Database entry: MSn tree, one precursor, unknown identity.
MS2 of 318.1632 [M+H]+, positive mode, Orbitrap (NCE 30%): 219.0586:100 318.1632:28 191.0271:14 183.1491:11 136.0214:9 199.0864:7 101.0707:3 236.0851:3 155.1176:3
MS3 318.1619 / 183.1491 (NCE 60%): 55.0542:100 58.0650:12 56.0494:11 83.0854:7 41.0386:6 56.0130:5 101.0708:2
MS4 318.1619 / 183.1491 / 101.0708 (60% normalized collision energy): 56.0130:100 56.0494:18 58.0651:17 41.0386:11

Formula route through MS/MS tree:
C17H24N3OS+, minus C7H5NS gives C10H19N2O+, minus C6H10 gives C4H9N2O+
formula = C17H23N3OS
smiles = O=C(NCCCNC1CCCCC1)c1nc2ccccc2s1
